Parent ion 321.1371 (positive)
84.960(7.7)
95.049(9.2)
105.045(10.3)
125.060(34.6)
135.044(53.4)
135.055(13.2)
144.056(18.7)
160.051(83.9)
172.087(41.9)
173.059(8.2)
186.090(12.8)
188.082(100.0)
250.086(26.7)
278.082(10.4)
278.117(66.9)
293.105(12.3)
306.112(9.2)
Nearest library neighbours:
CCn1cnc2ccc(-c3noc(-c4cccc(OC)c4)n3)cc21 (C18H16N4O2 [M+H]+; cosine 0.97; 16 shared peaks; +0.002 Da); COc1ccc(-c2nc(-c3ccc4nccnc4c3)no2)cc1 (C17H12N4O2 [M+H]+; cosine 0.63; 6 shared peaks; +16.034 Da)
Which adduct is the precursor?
[M+H]+
Monoisotopic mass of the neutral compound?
320.1307
Formulas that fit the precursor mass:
C9H23Cl2FN6O (+1.2 ppm), C8H23ClFN6O2P (+1.7 ppm), C15H20N4O2S (-2.7 ppm), C13H14F2N8 (-3.5 ppm); 26 CHNOPSFCl formulas within 5 ppm
Elemental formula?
C15H20N4O2S
Give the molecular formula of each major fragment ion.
306.112 C14H18N4O2S+; 293.105 C13H17N4O2S+; 278.117 C13H18N4OS+; 278.082 C12H14N4O2S+; 95.049 C6H7O+
Instrument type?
Orbitrap ID-X
CE:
NCE 60
